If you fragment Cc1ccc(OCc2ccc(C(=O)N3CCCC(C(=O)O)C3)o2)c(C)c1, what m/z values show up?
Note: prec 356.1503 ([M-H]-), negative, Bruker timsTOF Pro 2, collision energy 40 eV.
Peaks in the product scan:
80.027|210 = C5H4O-; 121.066|1000 = C8H9O-; 122.025|37 = C6H4NO2-; 123.033|164 = C6H5NO2-; 124.041|34 = C6H6NO2-; 136.040|262 = C7H6NO2-; 176.072|87 = C10H10NO2-; 191.095|782 = C11H13NO2-; 235.084|182 = C12H13NO4-
Ion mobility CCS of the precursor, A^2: 196.9
